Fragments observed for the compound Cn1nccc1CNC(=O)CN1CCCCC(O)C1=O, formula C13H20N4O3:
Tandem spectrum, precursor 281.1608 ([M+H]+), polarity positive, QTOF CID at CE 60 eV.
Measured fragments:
Minor: m/z 83.0609 68.0499 67.0544
Intermediate: m/z 114.0914 96.0810 85.0654 70.0659
Dominant: m/z 95.0607
